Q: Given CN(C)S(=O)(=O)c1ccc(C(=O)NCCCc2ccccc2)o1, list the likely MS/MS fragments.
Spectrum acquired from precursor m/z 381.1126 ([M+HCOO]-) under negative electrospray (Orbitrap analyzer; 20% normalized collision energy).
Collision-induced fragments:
44.9979;100 110.0610;12 142.0510;4 158.9994;6 174.0230;30 335.1078;55
